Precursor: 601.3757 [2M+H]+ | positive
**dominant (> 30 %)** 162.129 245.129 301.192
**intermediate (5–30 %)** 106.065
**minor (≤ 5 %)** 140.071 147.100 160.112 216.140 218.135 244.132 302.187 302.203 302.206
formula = C18H24N2O2
fragments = 301.192 C18H25N2O2+; 245.129 C14H17N2O2+; 162.129 C11H16N+; 140.071 C7H10NO2+; 106.065 C7H8N+
smiles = CCC(C)c1ccccc1N1CC(C(=O)NC2CC2)CC1=O
instrument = Bruker timsTOF Pro 2
collision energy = 40 eV
ccs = 249.9
